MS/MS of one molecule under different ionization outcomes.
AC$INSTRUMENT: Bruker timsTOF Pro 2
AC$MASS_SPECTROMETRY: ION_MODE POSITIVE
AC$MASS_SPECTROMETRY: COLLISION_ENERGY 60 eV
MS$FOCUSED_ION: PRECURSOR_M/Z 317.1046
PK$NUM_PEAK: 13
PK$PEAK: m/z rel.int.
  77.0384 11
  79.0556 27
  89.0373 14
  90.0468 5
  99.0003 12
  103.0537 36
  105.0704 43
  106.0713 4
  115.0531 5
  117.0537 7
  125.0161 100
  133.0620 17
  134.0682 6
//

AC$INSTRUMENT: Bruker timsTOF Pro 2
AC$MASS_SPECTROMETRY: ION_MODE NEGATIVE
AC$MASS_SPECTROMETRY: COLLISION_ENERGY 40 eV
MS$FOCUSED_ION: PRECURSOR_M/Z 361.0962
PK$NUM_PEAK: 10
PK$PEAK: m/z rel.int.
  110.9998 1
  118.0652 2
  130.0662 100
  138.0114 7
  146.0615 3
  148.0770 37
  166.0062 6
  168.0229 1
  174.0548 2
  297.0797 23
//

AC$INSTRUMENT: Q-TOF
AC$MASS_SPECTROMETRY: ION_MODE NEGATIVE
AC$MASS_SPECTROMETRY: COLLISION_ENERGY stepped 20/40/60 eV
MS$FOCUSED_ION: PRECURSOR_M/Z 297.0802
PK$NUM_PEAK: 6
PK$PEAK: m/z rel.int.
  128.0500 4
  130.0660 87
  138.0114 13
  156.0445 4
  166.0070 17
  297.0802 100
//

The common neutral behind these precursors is 316.0973 from 317.1046 as [M+H]+, 316.0980 from 361.0962 as [M+HCOO]-, 316.0980 from 297.0802 as [M-H-H2O]-.
Formula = C17H17ClN2O2
Fragments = from the [M-H-H2O]- precursor, 166.0070 C8H5ClNO-, 156.0445 C10H6NO-, 138.0114 C7H5ClN-, 130.0660 C9H8N-, 128.0500 C9H6N-
Smiles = O=C(NCc1cccc(Cl)c1)NC1c2ccccc2CC1O
